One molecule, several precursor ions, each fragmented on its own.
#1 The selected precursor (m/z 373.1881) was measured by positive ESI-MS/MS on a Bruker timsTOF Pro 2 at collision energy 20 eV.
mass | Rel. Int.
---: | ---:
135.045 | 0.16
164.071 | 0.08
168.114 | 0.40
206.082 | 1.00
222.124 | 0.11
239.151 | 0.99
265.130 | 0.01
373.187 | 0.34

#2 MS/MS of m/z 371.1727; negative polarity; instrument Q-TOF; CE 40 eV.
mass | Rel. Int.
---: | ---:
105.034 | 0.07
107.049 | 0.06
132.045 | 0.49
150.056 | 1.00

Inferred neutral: 372.1808 from 373.1881 as [M+H]+, 372.1800 from 371.1727 as [M-H]-
Formula: C19H24N4O4
Fragments: from the [M-H]- precursor, 150.056 C8H8NO2-, 132.045 C8H6NO-, 107.049 C7H7O-, 105.034 C7H5O-
Smiles: Cc1ccc(C(=O)NCCC(=O)N2CCC(c3nc(C)no3)CC2)c(O)c1
